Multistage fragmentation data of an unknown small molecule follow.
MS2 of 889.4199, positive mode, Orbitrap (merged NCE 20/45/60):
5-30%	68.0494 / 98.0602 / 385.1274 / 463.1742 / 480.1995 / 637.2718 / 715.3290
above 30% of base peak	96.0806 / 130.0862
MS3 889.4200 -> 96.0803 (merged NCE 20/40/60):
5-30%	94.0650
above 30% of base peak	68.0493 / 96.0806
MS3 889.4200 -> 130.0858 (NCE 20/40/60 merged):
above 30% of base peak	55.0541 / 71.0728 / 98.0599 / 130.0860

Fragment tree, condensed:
C49H55F2N8O6+ -(C43H45F2N7O6)-> C6H10N+
C49H55F2N8O6+ -(C43H43F2N7O4)-> C6H12NO2+
Adduct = [M+H]+
Formula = C49H54F2N8O6
Smiles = COC(=O)NC(C(=O)N1CC2(CC2)CC1c1ncc(-c2ccc3c(c2)C(F)(F)c2cc(-c4ccc5nc(C6C7CCC(C7)N6C(=O)C(NC(=O)OC)C(C)C)[nH]c5c4)ccc2-3)[nH]1)C(C)C
Name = Ledipasvir
